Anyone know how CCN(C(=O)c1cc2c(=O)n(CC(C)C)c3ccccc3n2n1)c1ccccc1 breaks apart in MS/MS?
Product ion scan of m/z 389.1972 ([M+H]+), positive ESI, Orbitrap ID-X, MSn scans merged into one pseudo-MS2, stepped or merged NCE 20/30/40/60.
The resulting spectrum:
high, over 30% at m/z 156.0555 [C9H6N3+]; 212.0455 [C11H6N3O2+]; 268.1081 [C15H14N3O2+]; 286.1188; 389.1972 [C23H25N4O2+].
mid, 5 to 30% at m/z 129.0446; 130.0398.
